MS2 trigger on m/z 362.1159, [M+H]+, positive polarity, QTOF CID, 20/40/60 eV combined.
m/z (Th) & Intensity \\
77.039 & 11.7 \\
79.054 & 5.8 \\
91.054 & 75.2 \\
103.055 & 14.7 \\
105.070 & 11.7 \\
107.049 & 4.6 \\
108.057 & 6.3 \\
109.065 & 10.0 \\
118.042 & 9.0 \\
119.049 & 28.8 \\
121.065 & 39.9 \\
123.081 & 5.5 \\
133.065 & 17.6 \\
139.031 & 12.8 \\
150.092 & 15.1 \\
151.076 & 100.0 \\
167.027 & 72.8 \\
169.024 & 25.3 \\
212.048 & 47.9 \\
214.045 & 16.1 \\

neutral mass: 361.1081
precursor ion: C19H21ClNO4+
fragments: 167.027 C9H8ClO+; 151.076 C9H11O2+; 91.054 C7H7+
diagnostic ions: 91.054 = benzyl/tropylium, 77.039 = phenyl
formula: C19H20ClNO4
rdbe: 10
groups: amide; alcohol; methoxy; benzene ring; aryl chloride
smiles: COc1ccccc1C(CO)NC(=O)Cc1cc(Cl)cc2c1OCC2
name: 2-(5-chloro-2,3-dihydro-1-benzofuran-7-yl)-N-[2-hydroxy-1-(2-methoxyphenyl)ethyl]acetamide
